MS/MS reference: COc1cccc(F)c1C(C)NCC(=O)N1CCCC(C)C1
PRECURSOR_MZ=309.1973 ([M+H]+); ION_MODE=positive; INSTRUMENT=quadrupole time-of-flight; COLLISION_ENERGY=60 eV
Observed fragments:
75.024=3.3 / 77.039=68.1 / 90.047=3.4 / 97.046=6.9 / 100.113=14.2 / 101.039=8.7 / 102.047=6.1 / 103.055=100.0 / 109.045=12.2 / 118.042=4.8 / 121.045=4.6 / 123.061=6.9 / 133.065=4.5 / 137.040=7.2 / 138.048=24.3 / 153.072=18.3
Ion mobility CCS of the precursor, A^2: 175.5
